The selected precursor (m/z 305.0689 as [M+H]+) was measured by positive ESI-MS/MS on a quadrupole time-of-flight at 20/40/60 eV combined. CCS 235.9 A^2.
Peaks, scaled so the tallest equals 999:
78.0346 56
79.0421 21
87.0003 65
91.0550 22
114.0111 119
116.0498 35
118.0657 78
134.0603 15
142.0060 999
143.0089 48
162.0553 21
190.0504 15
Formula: C15H13ClN2O3
Smiles: N1(C(=O)c2cc(Cl)cn2C)CC(C(=O)O)c2ccccc21
